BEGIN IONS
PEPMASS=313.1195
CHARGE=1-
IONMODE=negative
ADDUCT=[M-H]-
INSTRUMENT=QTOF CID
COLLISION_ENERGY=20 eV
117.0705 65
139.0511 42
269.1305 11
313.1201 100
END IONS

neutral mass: 314.1267
candidate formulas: C8H20FN6O4P (0.0 ppm), C17H18N2O4 (+0.4 ppm), C12H27ClN2OS2 (+4.6 ppm); 50 CHNOPSFCl formulas within 10 ppm
formula: C17H18N2O4
fragments: 269.1305 C16H17N2O2-; 139.0511 C6H7N2O2-; 117.0705 C9H9-
rdbe: 10
smiles: c1ccccc1C1CN(C(=O)c2coc(CC)n2)CC1C(=O)O
